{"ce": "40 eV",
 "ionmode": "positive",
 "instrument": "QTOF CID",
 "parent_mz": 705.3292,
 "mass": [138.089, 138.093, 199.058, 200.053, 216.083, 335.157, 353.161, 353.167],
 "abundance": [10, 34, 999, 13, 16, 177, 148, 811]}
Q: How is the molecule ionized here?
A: [2M+H]+
Q: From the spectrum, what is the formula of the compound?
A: C18H22F2N2O3
Q: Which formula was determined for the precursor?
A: C36H45F4N4O6+
Q: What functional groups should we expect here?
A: amide, lactam, benzene ring
Q: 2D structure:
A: Cc1cc(C(=O)NC2CCC(=O)NC23CCC3)cc(C)c1OC(F)F
